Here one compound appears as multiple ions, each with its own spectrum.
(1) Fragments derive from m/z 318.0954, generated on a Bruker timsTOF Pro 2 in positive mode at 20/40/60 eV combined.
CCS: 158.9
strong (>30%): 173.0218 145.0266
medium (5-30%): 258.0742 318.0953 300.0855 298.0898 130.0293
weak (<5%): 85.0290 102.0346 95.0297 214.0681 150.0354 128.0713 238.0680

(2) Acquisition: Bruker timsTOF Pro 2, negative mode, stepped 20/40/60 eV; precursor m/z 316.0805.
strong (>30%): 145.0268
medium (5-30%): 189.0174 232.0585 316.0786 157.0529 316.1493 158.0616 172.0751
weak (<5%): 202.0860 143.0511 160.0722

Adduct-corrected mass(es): 317.0881 from 318.0954 as [M+H]+, 317.0878 from 316.0805 as [M-H]-.
formula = C14H14F3NO4
fragments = from the [M-H]- precursor, 232.0585 C13H8F2NO-; 172.0751 C11H10NO-; 158.0616 C10H8NO-; 157.0529 C10H7NO-; 145.0268 C7H4F3-
smiles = O=C(O)CC1CN(C(=O)c2ccccc2C(F)(F)F)CCO1
